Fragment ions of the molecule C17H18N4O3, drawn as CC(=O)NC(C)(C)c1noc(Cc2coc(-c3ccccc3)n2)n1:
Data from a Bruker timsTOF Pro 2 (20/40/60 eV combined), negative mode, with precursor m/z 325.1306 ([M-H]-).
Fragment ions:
Peak m/z: 120.0205, 130.0533, 144.0448, 144.0559, 184.0404, 196.0510, 197.0607, 199.0499, 199.0556, 225.0550, 283.1198, 325.1289
Height: 11, 32, 23, 6, 24, 19, 14, 44, 10, 100, 7, 13
CCS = 186.3
